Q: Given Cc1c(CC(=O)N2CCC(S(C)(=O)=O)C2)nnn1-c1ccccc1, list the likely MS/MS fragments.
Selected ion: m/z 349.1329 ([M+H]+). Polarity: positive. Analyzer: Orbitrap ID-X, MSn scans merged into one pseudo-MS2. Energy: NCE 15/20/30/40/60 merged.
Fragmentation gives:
62.9897 7
69.0332 7
77.0385 6
81.0002 10
91.0541 6
95.0490 15
96.0441 5
103.0541 5
115.0541 8
143.0728 12
144.0807 100
150.0583 11
172.0757 5
176.0377 6
194.0482 19
349.1326 46
